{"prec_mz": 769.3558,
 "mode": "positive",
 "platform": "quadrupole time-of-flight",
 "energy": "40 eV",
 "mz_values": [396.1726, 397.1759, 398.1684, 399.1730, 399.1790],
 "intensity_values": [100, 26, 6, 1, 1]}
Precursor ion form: [2M+Na]+
Proposed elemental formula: C20H27N3O2S
